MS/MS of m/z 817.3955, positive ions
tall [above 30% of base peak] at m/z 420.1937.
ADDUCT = [2M+Na]+
FORMULA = C19H31N3O4S
INSTRUMENT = Bruker timsTOF Pro 2
COLLISION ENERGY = 40 eV
CCS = 291.0
